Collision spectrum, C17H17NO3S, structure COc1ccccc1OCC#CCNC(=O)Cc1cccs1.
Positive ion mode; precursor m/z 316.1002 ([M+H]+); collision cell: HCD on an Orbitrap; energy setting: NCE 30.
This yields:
big peaks [over 30%]: m/z 68.049; 97.010; 192.048
mid-size peaks [5 to 30%]: m/z 143.049; 175.075
small peaks [up to 5%]: m/z 160.076; 192.102; 193.056
